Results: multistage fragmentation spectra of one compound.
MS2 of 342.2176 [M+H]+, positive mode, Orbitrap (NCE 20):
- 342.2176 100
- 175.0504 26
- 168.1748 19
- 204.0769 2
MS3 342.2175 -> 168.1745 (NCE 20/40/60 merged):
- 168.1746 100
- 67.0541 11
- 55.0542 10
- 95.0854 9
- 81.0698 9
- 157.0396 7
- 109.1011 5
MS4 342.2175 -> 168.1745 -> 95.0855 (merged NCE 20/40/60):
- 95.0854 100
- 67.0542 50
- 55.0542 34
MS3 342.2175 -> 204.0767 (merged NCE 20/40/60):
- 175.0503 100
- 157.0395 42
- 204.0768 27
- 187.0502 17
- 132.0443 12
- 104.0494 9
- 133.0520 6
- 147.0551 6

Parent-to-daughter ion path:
C20H28N3O2+ -(C9H6N2O2)-> C11H22N+ -(C4H11N)-> C7H11+
C20H28N3O2+ -(C10H18)-> C10H10N3O2+
Q: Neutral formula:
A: C20H27N3O2
Q: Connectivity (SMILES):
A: O=C1NCc2c(NC(=O)N3CCCC4(CCCCC4)CC3)cccc21
